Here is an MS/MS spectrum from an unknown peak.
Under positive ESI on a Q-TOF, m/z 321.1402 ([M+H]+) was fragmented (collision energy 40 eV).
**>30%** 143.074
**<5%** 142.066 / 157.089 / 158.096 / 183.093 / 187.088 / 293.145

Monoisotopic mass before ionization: 320.1325. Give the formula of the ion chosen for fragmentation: C20H18FN2O+. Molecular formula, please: C20H17FN2O. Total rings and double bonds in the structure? 13. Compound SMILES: Cc1cc(C(=O)NC2CC2c2cccc(F)c2)c2ccccc2n1.
